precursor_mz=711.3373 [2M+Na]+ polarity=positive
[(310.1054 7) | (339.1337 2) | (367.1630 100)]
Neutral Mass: 344.1736
Formula: C19H24N2O4
Groups: ester, amide, methoxy, benzene ring
Smiles: C(=O)(NC1CC1)C1(C(=O)Nc2cc(C)c(C)c(C(=O)OC)c2)CCC1
Instrument: Bruker timsTOF Pro 2
Collision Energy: 60 eV
Ccs: 251.5
